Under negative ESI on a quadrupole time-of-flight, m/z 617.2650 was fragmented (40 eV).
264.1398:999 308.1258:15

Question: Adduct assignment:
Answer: [2M-H]-
Question: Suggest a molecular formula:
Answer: C19H19NO3
Question: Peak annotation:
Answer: 264.1398 C18H18NO-
Question: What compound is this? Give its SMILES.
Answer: O=C(NC(C(=O)O)c1ccccc1)C1CCc2ccccc2C1
